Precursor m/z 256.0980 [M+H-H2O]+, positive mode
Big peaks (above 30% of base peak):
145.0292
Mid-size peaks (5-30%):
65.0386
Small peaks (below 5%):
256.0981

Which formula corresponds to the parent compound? C15H15NO4
SMILES: O=C(NC1CCC(C(=O)O)C1)c1cc2ccccc2o1
MS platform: Bruker timsTOF Pro 2
Collision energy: 20 eV
Collision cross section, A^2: 157.7
